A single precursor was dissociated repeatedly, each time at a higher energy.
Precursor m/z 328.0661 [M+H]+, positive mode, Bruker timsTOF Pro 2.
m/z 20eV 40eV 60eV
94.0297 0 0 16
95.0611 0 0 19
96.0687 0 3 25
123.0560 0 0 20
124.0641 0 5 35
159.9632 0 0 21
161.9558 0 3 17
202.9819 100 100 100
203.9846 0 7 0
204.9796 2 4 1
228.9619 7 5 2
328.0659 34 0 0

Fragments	202.9819 C6H8BrN2O+, 159.9632 C4H5BrN2+, 124.0641 C6H8N2O+, 123.0560 C6H7N2O+, 96.0687 C5H8N2+, 95.0611 C5H7N2+, 94.0297 C5H4NO+
Formula	C13H18BrN3O2
Smiles	c1c(Br)c(NC(=O)NC(C)C2CCC2)cc(=O)n1C
